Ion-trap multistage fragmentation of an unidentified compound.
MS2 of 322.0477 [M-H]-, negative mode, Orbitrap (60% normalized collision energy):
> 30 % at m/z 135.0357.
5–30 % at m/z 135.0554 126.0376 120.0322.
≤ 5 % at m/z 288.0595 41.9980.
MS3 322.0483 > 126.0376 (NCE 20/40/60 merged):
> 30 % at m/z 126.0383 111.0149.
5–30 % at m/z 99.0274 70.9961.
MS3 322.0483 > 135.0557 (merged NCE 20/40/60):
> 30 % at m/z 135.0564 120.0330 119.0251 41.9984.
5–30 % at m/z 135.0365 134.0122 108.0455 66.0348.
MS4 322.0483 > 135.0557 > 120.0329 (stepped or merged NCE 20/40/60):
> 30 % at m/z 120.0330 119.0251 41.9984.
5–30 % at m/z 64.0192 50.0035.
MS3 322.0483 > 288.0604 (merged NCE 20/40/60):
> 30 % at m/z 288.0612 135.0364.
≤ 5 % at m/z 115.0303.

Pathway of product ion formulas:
C14H13FN3OS2- -(C8H5FN2OS)-> C6H8NS-
C14H13FN3OS2- -(H2S)-> C14H11FN3OS-
Chemical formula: C14H14FN3OS2. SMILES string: Cc1sc(NC(=S)Nc2ccc(F)cc2)c(C(N)=O)c1C.
